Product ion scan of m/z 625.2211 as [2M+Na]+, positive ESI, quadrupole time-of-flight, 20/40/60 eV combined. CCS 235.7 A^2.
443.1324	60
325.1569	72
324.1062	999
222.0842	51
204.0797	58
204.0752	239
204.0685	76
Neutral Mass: 301.1175
Formula: C14H15N5O3
Fragments: 324.1062 C14H15N5NaO3+, 204.0752 C8H11N3NaO2+
Smiles: COC(=O)C1CCc2nnc(C(=O)Nc3ccccn3)n2C1
